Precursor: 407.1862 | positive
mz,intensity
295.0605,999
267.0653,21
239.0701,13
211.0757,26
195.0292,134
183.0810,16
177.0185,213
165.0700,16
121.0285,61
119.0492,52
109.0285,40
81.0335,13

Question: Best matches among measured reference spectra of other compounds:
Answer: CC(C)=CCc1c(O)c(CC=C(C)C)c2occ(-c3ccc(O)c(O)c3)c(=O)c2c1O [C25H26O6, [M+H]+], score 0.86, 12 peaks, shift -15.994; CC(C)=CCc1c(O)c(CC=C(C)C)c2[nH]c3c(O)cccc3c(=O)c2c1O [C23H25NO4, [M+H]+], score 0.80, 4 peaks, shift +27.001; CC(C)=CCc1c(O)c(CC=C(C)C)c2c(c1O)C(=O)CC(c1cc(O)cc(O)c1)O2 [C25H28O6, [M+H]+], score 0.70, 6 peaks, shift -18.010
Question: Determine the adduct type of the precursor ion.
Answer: [M+H]+
Question: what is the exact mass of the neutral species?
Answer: 406.1780
Question: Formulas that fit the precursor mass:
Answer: C18H26N6O3S (+0.5 ppm), C16H28FN4O5P (+1.9 ppm), C25H26O5 (+2.2 ppm); 61 CHNOPSFCl formulas within 5 ppm
Question: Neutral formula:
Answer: C25H26O5
Question: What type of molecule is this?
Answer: Phenylpropanoids and polyketides > Isoflavonoids > Isoflavans
Question: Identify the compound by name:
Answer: 6,8-diprenylgenistein
Question: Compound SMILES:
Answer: CC(C)=CCc1c(O)c(CC=C(C)C)c2occ(-c3ccc(O)cc3)c(=O)c2c1O
Question: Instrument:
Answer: Orbitrap ID-X
Question: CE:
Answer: 60% (normalized)
